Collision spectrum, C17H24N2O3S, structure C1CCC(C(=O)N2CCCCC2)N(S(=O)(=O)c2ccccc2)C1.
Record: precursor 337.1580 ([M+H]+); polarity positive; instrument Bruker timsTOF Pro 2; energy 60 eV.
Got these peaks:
141.0010 <8>; 84.0815 <5>; 77.0389 <100>
